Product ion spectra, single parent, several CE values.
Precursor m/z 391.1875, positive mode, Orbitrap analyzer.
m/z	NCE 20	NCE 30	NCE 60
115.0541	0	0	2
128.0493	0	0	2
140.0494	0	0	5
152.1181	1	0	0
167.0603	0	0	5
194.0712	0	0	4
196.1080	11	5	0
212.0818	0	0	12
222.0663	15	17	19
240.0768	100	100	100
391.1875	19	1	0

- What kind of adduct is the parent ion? [M+H]+
- Peak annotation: 222.0663 C13H8N3O+; 212.0818 C12H10N3O+; 196.1080 C9H14N3O2+
- Write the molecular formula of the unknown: C21H22N6O2
- Give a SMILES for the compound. O=C(c1cnn2c(-c3ccccc3)ccnc12)N1CCC(N2CCNC2=O)CC1
